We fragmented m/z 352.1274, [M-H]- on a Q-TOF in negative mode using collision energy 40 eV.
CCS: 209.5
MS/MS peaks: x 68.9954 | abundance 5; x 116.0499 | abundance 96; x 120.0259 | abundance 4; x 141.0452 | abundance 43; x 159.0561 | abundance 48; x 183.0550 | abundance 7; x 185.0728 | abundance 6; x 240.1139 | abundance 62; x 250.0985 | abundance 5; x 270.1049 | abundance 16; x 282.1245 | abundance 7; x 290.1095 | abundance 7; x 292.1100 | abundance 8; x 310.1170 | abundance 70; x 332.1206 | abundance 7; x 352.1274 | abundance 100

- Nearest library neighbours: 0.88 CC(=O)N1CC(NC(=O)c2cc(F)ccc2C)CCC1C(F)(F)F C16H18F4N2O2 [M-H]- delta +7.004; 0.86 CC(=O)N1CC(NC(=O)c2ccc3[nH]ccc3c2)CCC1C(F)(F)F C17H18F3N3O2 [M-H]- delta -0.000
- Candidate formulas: C17H18F3N3O2 (-1.2 ppm), C13H25FN3O3PS (+2.4 ppm), C18H22F2NO2P (-2.7 ppm), C19H22ClF2NO (-3.2 ppm), C13H28N3O2PS2 (-3.9 ppm); 64 CHNOPSFCl formulas within 10 ppm
- Predicted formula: C17H18F3N3O2
- State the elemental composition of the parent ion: C17H17F3N3O2-
- Which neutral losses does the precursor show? C2H2O (ketene) to 310.1170
- Total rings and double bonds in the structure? 9
- Identify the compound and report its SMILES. CC(=O)N1CC(NC(=O)c2cccc3[nH]ccc23)CCC1C(F)(F)F
